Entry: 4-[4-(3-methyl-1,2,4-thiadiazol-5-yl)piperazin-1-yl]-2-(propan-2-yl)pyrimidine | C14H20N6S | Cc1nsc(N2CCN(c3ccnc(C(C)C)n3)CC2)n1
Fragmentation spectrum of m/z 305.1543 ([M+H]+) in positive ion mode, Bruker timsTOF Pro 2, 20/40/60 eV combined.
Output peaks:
# +++ (>30%)
305.156 [C14H21N6S+]
# ++ (5-30%)
127.033 [C5H7N2S+] 164.119 [C9H14N3+] 168.059 [C7H10N3S+] 190.134 [C11H16N3+] 232.156
# + (<5%)
100.022 148.087 [C8H10N3+]
